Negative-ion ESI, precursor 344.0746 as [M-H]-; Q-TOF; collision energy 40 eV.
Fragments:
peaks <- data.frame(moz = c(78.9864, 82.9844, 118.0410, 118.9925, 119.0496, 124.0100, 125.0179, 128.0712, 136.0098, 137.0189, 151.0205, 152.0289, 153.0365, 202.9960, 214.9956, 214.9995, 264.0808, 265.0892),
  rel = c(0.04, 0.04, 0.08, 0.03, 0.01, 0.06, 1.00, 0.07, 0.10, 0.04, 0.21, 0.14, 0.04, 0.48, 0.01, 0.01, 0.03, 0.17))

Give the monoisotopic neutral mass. 345.0817
Annotated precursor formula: C13H18N3O4S2-
Major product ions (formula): 265.0892 C12H15N3O2S-; 202.9960 C6H7N2O2S2-; 125.0179 C5H5N2S-
m/z 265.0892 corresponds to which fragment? C12H15N3O2S-
To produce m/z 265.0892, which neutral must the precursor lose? CH3O2S
Which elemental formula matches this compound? C13H19N3O4S2
Ring/double-bond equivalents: 6
Output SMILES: CCOC1CC1C(=O)N1CCc2nc(NS(C)(=O)=O)sc2C1
